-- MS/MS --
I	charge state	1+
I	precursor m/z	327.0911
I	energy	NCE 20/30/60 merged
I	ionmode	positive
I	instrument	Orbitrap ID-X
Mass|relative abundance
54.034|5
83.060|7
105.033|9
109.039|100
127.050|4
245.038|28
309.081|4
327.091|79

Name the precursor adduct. [M+H]+. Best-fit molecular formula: C16H14N4O2S. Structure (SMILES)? CC(=O)c1sc(NC(=O)c2ccnn2C)nc1-c1ccccc1.
